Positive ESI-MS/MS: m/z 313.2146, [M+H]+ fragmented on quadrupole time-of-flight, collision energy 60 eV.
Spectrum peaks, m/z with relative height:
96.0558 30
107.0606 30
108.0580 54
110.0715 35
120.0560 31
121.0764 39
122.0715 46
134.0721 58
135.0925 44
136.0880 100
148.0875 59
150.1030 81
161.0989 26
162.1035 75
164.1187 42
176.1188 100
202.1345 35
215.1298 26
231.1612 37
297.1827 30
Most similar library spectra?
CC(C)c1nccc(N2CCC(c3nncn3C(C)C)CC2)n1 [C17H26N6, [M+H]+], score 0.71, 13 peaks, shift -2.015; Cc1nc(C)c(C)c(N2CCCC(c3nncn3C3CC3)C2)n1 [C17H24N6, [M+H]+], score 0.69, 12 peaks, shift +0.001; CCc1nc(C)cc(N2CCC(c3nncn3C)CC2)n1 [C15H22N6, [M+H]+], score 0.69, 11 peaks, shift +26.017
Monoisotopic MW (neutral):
312.2062
Determine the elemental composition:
C17H24N6
What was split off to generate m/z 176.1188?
C7H11N3
In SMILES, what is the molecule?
C1CC(c2nncn2C2CC2)CCN1c1ccnc(C(C)C)n1
Can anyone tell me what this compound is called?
4-[4-(4-cyclopropyl-4H-1,2,4-triazol-3-yl)piperidin-1-yl]-2-(propan-2-yl)pyrimidine
